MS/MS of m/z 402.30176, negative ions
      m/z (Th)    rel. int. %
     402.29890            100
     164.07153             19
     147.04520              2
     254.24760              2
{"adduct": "[M-H]-", "formula": "C25H41NO3", "fragments": "164.07153 C9H10NO2-", "smiles": "CC(C)CCCCCCCCCCCCC(=O)NC(Cc1ccccc1)C(=O)O", "instrument": "Orbitrap ID-X", "collision_energy": "20% (normalized)"}
